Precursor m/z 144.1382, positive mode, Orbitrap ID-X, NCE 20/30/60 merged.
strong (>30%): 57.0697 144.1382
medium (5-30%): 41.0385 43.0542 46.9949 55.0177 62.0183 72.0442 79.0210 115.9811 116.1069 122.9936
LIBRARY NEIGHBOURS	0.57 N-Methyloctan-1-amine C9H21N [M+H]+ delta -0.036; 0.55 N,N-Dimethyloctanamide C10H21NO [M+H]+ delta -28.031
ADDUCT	[M+H]+
FORMULA	C8H17NO
FRAGMENTS	72.0442 C3H6NO+, 57.0697 C4H9+, 55.0177 C3H3O+, 43.0542 C3H7+, 41.0385 C3H5+
DIAGNOSTIC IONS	57.0697 = butyl cation
CLASS	Carboximidic acids
SMILES	C(CC)C(CCC)C(N)=O
NAME	Valpromide
